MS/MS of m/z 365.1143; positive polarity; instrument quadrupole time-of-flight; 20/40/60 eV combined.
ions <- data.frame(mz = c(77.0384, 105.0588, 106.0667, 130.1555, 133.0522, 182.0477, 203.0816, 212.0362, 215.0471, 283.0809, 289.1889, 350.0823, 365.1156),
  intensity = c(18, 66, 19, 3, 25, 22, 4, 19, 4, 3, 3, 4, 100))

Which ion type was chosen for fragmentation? [M+H]+. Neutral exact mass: 364.1068. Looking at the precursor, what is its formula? C15H20F3N2O3S+. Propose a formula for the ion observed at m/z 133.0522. C8H7NO+. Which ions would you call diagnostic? 77.0384 = phenyl. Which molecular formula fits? C15H19F3N2O3S. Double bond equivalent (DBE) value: 6. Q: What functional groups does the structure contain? amide, aniline nitrogen, sulfonamide, benzene ring, piperidine, trifluoromethyl. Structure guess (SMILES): C1CC(C(F)(F)F)CCN1C(=O)c1ccc(C)c(NS(C)(=O)=O)c1. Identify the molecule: N-{2-methyl-5-[4-(trifluoromethyl)piperidine-1-carbonyl]phenyl}methanesulfonamide.
